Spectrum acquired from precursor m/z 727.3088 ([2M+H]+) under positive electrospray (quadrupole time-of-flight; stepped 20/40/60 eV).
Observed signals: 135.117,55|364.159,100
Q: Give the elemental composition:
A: C19H25NO4S
Q: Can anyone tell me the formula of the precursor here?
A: C38H51N2O8S2+
Q: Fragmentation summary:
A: 364.159 C19H26NO4S+; 135.117 C10H15+
Q: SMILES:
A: C(=O)(COc1ccc(S(C)(=O)=O)cc1)NC12CC3CC(CC(C3)C1)C2
